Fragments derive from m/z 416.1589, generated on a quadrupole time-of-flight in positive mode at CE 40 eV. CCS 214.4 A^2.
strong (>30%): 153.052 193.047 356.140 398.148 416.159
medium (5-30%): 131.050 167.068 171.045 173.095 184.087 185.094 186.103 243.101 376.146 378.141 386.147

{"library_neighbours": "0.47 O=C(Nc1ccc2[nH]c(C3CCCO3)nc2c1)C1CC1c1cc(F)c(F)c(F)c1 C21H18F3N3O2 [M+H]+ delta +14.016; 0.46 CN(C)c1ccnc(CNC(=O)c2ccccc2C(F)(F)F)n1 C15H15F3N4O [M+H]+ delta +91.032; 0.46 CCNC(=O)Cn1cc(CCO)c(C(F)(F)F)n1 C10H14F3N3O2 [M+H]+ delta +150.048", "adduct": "[M+H]+", "formula": "C22H20F3N3O2", "precursor_ion": "C22H21F3N3O2+", "fragments": "398.148 C22H19F3N3O+; 386.147 C21H19F3N3O+; 378.141 C22H18F2N3O+; 376.146 C22H19FN3O2+; 356.140 C22H18N3O2+; 186.103 C11H12N3+; 184.087 C11H10N3+", "neutral_losses": "H2O (water) to 398.148; CH2O (formaldehyde) to 386.147", "groups": "amide; benzene ring; imidazole; trifluoromethyl", "smiles": "O=C(Nc1ccc2[nH]c(C3CCCO3)nc2c1)C1CC1c1ccc(C(F)(F)F)cc1"}
